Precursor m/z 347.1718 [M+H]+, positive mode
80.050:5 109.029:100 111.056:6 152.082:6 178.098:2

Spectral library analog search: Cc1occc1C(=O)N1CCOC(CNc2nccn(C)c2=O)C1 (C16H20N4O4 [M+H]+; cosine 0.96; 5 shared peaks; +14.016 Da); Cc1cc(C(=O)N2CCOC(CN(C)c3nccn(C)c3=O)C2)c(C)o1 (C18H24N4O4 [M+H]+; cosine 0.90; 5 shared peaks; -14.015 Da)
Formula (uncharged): C17H22N4O4
Annotate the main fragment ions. 152.082 C7H10N3O+, 111.056 C5H7N2O+, 109.029 C6H5O2+
Propose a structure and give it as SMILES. Cc1occc1C(=O)N1CCOC(CN(C)c2nccn(C)c2=O)C1
Which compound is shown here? 1-methyl-3-[methyl({[4-(2-methylfuran-3-carbonyl)morpholin-2-yl]methyl})amino]-1,2-dihydropyrazin-2-one
MS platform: Bruker timsTOF Pro 2
Collision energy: 60 eV
Collision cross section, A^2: 178.2
